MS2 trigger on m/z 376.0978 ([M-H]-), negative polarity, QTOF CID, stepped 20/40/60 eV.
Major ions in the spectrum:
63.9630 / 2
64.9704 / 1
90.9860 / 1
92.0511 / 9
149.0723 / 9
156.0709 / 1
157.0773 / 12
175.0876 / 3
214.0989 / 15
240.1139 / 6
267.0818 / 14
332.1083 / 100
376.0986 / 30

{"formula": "C17H19N3O5S", "smiles": "Cc1c(C(=O)O)cnn1-c1ccc(C(=O)N(C)C2CCS(=O)(=O)C2)cc1"}
